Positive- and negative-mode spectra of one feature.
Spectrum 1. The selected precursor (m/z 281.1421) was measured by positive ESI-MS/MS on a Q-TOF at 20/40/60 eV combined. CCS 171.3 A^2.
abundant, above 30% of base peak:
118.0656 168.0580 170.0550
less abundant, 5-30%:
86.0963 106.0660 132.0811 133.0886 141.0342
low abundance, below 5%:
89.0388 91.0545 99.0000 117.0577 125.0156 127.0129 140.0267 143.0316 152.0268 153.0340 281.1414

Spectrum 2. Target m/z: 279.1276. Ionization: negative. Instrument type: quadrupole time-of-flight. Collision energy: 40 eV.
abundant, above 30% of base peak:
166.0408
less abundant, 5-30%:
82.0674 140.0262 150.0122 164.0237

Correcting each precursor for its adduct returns 280.1348 from 281.1421 as [M+H]+; 280.1349 from 279.1276 as [M-H]-.
Give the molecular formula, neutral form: C15H21ClN2O
Product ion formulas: from the [M-H]- precursor, 150.0122 C8H5ClN-; 140.0262 C7H7ClN-; 82.0674 C5H8N-
Translate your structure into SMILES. Cc1cc(Cl)ccc1NC(C)C(=O)NC1CCCC1
